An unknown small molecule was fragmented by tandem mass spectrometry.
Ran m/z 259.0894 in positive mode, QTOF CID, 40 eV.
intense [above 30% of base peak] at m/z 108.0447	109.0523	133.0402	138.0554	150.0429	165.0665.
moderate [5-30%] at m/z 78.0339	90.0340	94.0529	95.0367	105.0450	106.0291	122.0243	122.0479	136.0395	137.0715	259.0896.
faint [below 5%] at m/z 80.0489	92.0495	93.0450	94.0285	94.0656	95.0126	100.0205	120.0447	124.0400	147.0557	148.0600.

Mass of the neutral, [M+H]+ basis: 259.0894 - 1.0073 = 258.0821 Da
Elemental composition C11H12F2N2O3 (+2.0 ppm, RDBE 6), picked from 27 formulas within 10 ppm.
Sub-formulas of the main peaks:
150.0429 C7H6N2O2+, loss of C4H7F2O
138.0554 C7H8NO2+, loss of C4H5F2NO
136.0395 C7H6NO2+, loss of C4H7F2NO
133.0402 C7H5N2O+, loss of C4H8F2O2
109.0523 C6H7NO+, loss of C5H6F2NO2
108.0447 C6H6NO+, loss of C5H7F2NO2
106.0291 C6H4NO+, loss of C5H9F2NO2
90.0340 C6H4N+, loss of C5H9F2NO3
78.0339 C5H4N+, loss of C6H9F2NO3
Compound: 3-(difluoromethyl)-1-(6-methoxypyridine-3-carbonyl)azetidin-3-ol. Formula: C11H12F2N2O3. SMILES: COc1ccc(C(=O)N2CC(O)(C(F)F)C2)cn1.
